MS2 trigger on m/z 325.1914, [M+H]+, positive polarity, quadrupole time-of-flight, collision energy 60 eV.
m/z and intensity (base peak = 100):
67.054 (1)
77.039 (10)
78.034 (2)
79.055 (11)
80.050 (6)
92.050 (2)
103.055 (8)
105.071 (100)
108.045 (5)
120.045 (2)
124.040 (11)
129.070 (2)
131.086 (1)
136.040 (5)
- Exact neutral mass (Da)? 324.1838
- Report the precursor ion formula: C20H25N2O2+
- Exercise: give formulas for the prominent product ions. 124.040 C6H6NO2+, 105.071 C8H9+, 103.055 C8H7+, 79.055 C6H7+, 77.039 C6H5+
- Ion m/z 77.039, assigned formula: C6H5+
- m/z 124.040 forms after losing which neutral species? C14H19N
- Fingerprint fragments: 77.039 = phenyl
- Chemical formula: C20H24N2O2
- Sum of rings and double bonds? 10
- Anyone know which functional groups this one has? carboxylic acid, tertiary amine, benzene ring, pyridine
- Assigned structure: Cc1ccc(C2CCCC2N(C)Cc2ncccc2C(=O)O)cc1
